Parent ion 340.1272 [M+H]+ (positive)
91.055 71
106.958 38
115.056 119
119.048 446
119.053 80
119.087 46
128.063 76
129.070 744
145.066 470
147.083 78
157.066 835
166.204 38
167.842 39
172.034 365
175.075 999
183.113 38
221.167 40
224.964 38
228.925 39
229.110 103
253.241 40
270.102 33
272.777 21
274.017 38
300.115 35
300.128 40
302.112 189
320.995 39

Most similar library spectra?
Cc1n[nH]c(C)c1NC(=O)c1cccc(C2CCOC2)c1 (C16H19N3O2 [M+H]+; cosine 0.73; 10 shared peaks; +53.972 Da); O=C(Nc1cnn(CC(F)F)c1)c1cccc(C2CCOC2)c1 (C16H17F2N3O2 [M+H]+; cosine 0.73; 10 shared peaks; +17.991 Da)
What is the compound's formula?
C16H16F3N3O2
Proposed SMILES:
Cn1ncc(NC(=O)c2cccc(C3CCOC3)c2)c1C(F)(F)F
Instrument:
Bruker timsTOF Pro 2
Collision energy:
40 eV
